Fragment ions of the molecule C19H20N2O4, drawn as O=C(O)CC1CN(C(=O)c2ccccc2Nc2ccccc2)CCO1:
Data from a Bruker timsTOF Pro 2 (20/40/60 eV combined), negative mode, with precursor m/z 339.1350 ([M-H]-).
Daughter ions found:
strong (>30%): 168.082 [C12H10N-] 212.072 [C13H10NO2-]
medium (5-30%): 92.051 [C6H6N-] 166.066 [C12H8N-] 255.114 [C15H15N2O2-] 295.146 [C18H19N2O2-] 339.135 [C19H19N2O4-]
weak (<5%): 176.072 [C10H10NO2-] 194.061 [C13H8NO-]
CCS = 180.0
